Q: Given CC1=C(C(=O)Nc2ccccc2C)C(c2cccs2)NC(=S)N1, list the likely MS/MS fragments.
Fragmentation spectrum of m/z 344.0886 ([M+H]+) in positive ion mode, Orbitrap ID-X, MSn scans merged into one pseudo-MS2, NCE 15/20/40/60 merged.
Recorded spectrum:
x=111.985 h=35
x=125.017 h=22
x=150.037 h=13
x=153.012 h=68
x=178.032 h=14
x=184.076 h=21
x=201.102 h=27
x=260.085 h=100
